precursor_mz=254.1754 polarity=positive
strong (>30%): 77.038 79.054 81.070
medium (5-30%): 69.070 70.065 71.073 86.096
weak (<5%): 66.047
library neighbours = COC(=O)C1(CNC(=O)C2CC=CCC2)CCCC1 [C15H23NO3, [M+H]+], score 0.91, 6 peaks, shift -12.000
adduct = [M+H]+
formula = C14H23NO3
fragments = 86.096 C5H12N+, 81.070 C6H9+, 79.054 C6H7+, 77.038 C6H5+, 71.073 C4H9N+, 70.065 C4H8N+, 69.070 C5H9+, 66.047 C5H6+
smiles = COC(=O)C(NC(=O)C1CC=CCC1)C(C)(C)C
instrument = Bruker timsTOF Pro 2
collision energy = 60 eV
ccs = 157.9
